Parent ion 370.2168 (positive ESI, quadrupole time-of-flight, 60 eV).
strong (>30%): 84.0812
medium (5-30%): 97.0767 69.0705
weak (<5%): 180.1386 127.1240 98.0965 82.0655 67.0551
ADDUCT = [M+H]+
NEUTRAL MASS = 369.2086
PRECURSOR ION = C18H32N3O3S+
FRAGMENTS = 127.1240 C7H15N2+; 97.0767 C5H9N2+; 84.0812 C5H10N+; 69.0705 C5H9+
DIAGNOSTIC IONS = 84.0812 = tetrahydropyridinium (piperidine type)
FORMULA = C18H31N3O3S
RDBE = 5
GROUPS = amide, tertiary amine, sulfonamide, piperidine, piperazine
SMILES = N1(C2CC2)CCN(S(=O)(=O)C2CCCN(C(=O)C3CCCC3)C2)CC1
